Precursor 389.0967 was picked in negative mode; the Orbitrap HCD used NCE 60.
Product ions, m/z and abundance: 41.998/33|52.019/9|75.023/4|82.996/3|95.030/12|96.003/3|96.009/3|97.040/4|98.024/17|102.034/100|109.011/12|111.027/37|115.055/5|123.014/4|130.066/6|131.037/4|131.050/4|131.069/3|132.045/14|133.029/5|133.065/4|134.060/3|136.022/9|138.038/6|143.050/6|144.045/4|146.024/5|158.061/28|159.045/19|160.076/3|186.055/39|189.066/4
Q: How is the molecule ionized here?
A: [M-H]-
Q: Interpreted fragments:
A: 186.055 C11H8NO2-; 158.061 C10H8NO-; 111.027 C6H7S-; 102.034 C7H4N-; 41.998 CNO-
Q: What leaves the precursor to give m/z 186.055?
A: C8H10FNO2S
Q: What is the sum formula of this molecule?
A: C19H19FN2O4S
Q: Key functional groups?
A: carboxylic acid, amide, benzene ring, thiophene, aryl fluoride
Q: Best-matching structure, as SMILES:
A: O=C(CCC(=O)N1CCc2sccc2C1)NC(C(=O)O)c1ccccc1F
